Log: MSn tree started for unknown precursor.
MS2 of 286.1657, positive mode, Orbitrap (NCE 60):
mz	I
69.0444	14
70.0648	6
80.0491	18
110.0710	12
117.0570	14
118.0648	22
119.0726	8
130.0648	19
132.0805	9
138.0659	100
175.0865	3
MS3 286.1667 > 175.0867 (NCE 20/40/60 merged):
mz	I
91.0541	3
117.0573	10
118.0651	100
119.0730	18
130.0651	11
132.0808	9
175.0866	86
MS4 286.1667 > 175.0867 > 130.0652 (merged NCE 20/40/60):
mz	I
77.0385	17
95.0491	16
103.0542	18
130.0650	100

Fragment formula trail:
C15H20N5O+ -(C5H9N3)-> C10H11N2O+ -(CH3NO)-> C9H8N+
Question: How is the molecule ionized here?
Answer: [M+H]+
Question: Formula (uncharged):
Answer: C15H19N5O
Question: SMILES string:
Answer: Cc1cc(NC(=O)N2CCCC2c2cccnc2)n(C)n1
